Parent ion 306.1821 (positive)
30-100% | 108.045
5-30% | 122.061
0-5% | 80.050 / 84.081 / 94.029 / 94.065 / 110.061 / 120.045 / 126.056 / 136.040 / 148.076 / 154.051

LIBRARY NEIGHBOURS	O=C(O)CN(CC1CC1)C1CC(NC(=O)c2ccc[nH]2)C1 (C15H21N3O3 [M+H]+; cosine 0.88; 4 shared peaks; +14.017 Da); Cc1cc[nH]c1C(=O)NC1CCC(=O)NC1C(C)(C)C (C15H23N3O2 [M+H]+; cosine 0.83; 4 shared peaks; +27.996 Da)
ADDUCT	[M+H]+
FORMULA	C16H23N3O3
FRAGMENTS	122.061 C7H8NO+, 108.045 C6H6NO+, 80.050 C5H6N+
SMILES	CCCNC(=O)C1CCCN(C(=O)c2cccc(=O)n2C)C1
INSTRUMENT	Bruker timsTOF Pro 2
COLLISION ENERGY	60 eV
CCS	173.0
